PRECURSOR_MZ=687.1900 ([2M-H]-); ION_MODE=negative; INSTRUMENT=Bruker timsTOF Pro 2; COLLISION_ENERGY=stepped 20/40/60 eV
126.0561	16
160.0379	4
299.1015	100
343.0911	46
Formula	C15H15F3N2O4
Fragments	343.0911 C15H14F3N2O4-, 299.1015 C14H14F3N2O2-, 160.0379 C7H5F3N-, 126.0561 C6H8NO2-
Smiles	CC(C(=O)O)C(=O)NC1CCN(c2ccccc2C(F)(F)F)C1=O
